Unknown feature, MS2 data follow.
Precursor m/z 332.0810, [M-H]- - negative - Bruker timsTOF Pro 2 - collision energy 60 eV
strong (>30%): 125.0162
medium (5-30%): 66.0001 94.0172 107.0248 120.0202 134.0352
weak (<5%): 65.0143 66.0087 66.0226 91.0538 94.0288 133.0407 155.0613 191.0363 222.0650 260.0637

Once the [M-H]- adduct is accounted for, M = 332.0810 + 1.0073 = 333.0883 Da.
We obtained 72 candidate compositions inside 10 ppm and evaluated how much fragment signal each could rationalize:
C16H16ClN3O3 +0.8 ppm, 100%
C15H16N3O4P +1.3 ppm, 100%
C22H11N3O -5.8 ppm, 100%
Fragments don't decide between C16H16ClN3O3 and C22H11N3O here. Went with C16H16ClN3O3 (+0.8 ppm, RDBE 10).
The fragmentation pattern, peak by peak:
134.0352 C6H4N3O-, loss of C10H11ClO2
125.0162 C7H6Cl-, loss of C9H9N3O3
120.0202 C5H2N3O-, loss of C11H13ClO2
107.0248 C5H3N2O-, loss of C11H12ClNO2
66.0226 C3H2N2-, loss of C13H13ClNO3
66.0001 C3NO-, loss of C13H15ClN2O2
65.0143 C3HN2-, loss of C13H14ClNO3
Which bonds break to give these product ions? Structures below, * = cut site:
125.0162 *Cc1ccccc1Cl
120.0202 *Cn1cc(C(=O)N*)cn1
107.0248 *Cn1cc(C(*)=O)cn1
66.0226 *c1cnn(*)c1
Everything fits C1CC(NC(=O)c2cnn(Cc3ccccc3Cl)c2)(C(=O)O)C1, a C16H16ClN3O3 molecule.
